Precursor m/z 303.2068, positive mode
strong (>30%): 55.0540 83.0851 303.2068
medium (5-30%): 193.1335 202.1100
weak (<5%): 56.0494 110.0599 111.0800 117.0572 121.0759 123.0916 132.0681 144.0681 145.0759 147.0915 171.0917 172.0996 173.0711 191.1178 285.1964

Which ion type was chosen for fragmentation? [M+H]+
What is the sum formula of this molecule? C18H26N2O2
Any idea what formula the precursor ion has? C18H27N2O2+
What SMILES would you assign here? Cc1ccc(N2CCOCC2)c(NC(=O)C2CCCCC2)c1
Instrument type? Orbitrap ID-X, MSn scans merged into one pseudo-MS2
Which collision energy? NCE 20/40/45/60 merged
